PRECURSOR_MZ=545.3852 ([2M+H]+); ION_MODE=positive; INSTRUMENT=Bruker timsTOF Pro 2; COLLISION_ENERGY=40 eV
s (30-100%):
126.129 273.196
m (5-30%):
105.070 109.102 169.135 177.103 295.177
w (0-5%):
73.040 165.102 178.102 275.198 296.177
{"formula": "C17H24N2O", "smiles": "CC(NC(=O)NCCC1=CCCCC1)c1ccccc1"}
